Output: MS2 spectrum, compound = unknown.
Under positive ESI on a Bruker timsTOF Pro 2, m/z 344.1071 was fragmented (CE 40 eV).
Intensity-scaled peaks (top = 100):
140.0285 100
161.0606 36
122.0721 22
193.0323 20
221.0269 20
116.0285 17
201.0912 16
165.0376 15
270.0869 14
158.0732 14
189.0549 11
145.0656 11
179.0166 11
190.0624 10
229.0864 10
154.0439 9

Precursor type [M+H]+; M(neutral) = 344.1071 - 1.0073 = 343.0998 Da.
Mass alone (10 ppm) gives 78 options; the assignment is C17H17N3O3S, error +2.2 ppm, RDBE 11.
Identify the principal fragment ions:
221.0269 C11H9O3S+, loss of C6H9N3
193.0323 C10H9O2S+, loss of C7H9N3O
189.0549 C11H9O3+, loss of C6H9N3S
165.0376 C9H9OS+, loss of C8H9N3O2
161.0606 C10H9O2+, loss of C7H9N3OS
145.0656 C10H9O+, loss of C7H9N3O2S
140.0285 C5H6N3S+, loss of C12H12O3
122.0721 C6H8N3+, loss of C11H10O3S
116.0285 C3H6N3S+, loss of C14H12O3
Match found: C17H17N3O3S / C=CCn1c(C)nnc1SCc1cc(=O)oc2c(C)c(O)ccc12
